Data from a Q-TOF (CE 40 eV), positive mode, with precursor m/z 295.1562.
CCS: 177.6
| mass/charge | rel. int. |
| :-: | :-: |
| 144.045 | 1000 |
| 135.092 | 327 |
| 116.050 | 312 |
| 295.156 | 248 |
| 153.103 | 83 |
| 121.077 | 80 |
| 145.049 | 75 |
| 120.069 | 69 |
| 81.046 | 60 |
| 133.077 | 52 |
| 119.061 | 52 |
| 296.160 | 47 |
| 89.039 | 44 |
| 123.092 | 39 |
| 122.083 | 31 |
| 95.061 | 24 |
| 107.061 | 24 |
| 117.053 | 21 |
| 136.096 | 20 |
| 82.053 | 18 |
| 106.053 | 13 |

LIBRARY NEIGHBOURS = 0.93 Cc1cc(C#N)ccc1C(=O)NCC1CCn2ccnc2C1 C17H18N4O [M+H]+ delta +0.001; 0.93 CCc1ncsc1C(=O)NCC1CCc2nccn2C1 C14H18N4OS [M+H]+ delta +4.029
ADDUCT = [M+H]+
NEUTRAL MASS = 294.1481
FORMULA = C17H18N4O
PRECURSOR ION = C17H19N4O+
SMILES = Cc1cc(C#N)ccc1C(=O)NCC1CCc2nccn2C1
